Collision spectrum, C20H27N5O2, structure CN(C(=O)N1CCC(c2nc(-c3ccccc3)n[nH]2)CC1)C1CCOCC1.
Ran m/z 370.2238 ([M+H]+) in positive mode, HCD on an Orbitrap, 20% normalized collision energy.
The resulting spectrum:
83.0488/8 [C5H7O+]
116.1066/5 [C6H14NO+]
142.0861/2 [C7H12NO2+]
255.1240/100 [C14H15N4O+]
370.2226/7 [C20H28N5O2+]
